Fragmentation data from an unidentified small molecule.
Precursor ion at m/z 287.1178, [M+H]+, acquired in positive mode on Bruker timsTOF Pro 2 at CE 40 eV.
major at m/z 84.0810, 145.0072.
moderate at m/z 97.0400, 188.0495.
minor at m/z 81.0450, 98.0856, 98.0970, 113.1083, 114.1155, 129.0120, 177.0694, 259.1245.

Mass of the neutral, [M+H]+ basis: 287.1178 - 1.0073 = 286.1105 Da
Of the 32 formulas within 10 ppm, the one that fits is C11H18N4O3S (+2.0 ppm, RDBE 5).
Fragment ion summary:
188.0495 C6H10N3O2S+, loss of C5H9NO
145.0072 C4H5N2O2S+, loss of C7H14N2O
97.0400 C4H5N2O+, loss of C7H14N2O2S
84.0810 C5H10N+, loss of C6H9N3O3S
The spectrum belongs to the C11H18N4O3S compound CC(C)C1C(=O)NCCN1S(=O)(=O)c1cnn(C)c1.
